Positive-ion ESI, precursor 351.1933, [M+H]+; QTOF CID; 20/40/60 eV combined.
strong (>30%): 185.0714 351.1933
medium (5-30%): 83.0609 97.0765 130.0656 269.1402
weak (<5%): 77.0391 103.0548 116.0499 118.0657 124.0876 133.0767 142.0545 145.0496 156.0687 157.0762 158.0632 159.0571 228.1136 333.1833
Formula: C19H22N6O
Groups: amide, secondary amine, benzene ring, piperazine, imidazole, pyrazole
Smiles: Cc1c(C(=O)N2CCNCC2c2nccn2C)cnn1-c1ccccc1
